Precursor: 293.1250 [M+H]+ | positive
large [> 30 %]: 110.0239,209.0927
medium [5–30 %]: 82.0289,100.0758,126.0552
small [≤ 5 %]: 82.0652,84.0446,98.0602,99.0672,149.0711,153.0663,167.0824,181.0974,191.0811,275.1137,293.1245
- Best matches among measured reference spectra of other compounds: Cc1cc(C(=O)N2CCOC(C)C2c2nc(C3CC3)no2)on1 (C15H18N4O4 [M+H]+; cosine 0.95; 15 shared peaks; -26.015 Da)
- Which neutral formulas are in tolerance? C8H19F3N4O2S (-1.2 ppm), C13H16N4O4 (+1.9 ppm), C12H21ClN2O4 (-4.3 ppm), C14H17FN4S (+6.6 ppm); 26 CHNOPSFCl formulas within 10 ppm
- What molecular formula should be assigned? C13H16N4O4
- Give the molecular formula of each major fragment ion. 209.0927 C10H13N2O3+, 181.0974 C9H13N2O2+, 126.0552 C6H8NO2+, 110.0239 C5H4NO2+, 100.0758 C5H10NO+, 84.0446 C4H6NO+, 82.0652 C5H8N+, 82.0289 C4H4NO+
- Diagnostic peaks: 100.0758 = methylene-morpholinium
- Structure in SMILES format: Cc1cc(C(=O)N2CCOC(C)C2c2nc(C)no2)on1
- Instrument: Bruker timsTOF Pro 2
- Energy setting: stepped 20/40/60 eV
- CCS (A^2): 165.6
